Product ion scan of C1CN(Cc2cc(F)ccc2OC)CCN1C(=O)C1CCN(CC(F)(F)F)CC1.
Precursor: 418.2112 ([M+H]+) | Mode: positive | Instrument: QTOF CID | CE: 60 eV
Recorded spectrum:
194.080 4
176.069 6
166.084 13
164.069 2
139.056 29
138.053 3
111.061 9
110.022 3
109.045 100
91.055 3
83.029 11
CCS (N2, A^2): 205.0
